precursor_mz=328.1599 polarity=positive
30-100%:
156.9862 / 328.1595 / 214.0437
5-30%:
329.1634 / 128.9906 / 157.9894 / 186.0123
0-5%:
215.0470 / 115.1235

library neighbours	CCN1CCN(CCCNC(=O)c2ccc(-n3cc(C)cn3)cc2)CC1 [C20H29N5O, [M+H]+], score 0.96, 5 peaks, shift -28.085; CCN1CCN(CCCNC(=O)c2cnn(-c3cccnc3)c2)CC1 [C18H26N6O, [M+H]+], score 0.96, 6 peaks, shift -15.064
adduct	[M+H]+
formula	C16H23ClFN3O
precursor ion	C16H24ClFN3O+
smiles	CCN1CCN(CCCNC(=O)c2cc(Cl)ccc2F)CC1
name	5-chloro-N-[3-(4-ethylpiperazin-1-yl)propyl]-2-fluorobenzamide
instrument	Bruker timsTOF Pro 2
collision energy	stepped 20/40/60 eV
ccs	177.2
